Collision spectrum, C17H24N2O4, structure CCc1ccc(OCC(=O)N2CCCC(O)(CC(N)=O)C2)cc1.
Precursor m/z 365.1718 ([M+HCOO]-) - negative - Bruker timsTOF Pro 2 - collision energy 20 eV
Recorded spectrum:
>30%: 121.0665 [C8H9O-] 260.1304 [C15H18NO3-] 319.1687 [C17H23N2O4-]
